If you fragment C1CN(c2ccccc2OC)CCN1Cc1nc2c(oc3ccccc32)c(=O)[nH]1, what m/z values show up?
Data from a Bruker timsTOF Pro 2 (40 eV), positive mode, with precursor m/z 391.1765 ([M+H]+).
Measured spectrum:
strong (>30%): 150.0923 162.0923 190.1110 205.1347
medium (5-30%): 70.0653 120.0448 134.0605 177.1030 199.0510 242.0931 391.1762
Ion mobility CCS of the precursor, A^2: 198.7
